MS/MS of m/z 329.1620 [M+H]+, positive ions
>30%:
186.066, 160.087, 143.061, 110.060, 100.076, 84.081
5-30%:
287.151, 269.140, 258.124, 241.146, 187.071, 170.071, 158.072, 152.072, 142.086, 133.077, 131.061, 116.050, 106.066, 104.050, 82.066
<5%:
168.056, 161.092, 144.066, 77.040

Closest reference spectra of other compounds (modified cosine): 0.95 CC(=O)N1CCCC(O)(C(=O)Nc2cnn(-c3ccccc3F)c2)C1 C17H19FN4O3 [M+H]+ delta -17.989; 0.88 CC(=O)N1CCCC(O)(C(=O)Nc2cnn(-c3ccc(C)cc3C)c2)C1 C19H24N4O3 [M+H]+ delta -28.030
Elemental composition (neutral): C17H20N4O3
Losses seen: C2H2O (ketene) to 287.151
SMILES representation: CC(=O)N1CCCC(O)(C(=O)Nc2cnn(-c3ccccc3)c2)C1
Instrument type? Bruker timsTOF Pro 2
Collision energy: 40 eV
CCS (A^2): 182.1
